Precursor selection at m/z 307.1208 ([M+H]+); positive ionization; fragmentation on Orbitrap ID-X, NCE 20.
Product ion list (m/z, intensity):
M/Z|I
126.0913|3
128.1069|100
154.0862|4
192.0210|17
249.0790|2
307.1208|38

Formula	C16H19ClN2O2
Fragments	192.0210 C10H7ClNO+, 128.1069 C7H14NO+
Smiles	CC1CN(Cc2cc(-c3ccc(Cl)cc3)no2)C(C)CO1
